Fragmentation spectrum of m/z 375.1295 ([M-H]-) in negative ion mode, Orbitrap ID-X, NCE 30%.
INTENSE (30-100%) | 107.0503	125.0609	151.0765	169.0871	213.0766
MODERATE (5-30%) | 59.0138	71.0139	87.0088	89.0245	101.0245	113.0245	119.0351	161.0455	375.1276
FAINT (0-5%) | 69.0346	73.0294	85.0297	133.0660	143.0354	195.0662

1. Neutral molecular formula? C16H24O10
2. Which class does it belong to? Lipids and lipid-like molecules > Prenol lipids > Terpene glycosides
3. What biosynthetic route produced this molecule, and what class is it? Terpenoids / Monoterpenoids / Iridoids monoterpenoids
4. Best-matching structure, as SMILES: CC1(O)CCC2C(C(=O)O)=COC(OC3OC(CO)C(O)C(O)C3O)C21
5. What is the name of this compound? Mussaenosidic acid
